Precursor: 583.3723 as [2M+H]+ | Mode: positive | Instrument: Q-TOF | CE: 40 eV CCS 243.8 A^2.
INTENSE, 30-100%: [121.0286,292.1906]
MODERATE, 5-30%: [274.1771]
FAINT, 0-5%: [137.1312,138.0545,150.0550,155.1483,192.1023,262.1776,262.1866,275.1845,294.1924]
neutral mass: 291.1834
formula: C17H25NO3
smiles: CC(C)(CNC(=O)c1cccc(O)c1)CC1CCOCC1
